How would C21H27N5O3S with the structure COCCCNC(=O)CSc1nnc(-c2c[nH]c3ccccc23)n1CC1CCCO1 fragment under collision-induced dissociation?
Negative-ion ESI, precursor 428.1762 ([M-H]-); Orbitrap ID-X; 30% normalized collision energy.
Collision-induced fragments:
141.0452 24
150.0665 3
267.1248 23
298.0894 100
428.1788 3
